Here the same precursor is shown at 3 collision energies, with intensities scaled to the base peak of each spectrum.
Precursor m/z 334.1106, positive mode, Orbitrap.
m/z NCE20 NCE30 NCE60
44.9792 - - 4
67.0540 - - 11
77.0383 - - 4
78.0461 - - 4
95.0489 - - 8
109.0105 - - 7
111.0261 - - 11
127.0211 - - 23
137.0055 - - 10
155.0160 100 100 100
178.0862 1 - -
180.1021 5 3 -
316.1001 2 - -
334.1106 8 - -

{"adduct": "[M+H]+", "fragments": "155.0160 C7H7O2S+; 127.0211 C6H7OS+; 111.0261 C6H7S+; 67.0540 C5H7+", "formula": "C17H19NO4S", "smiles": "O=C(O)c1cc(CN(C)CC2COc3ccccc3O2)c(C)s1"}
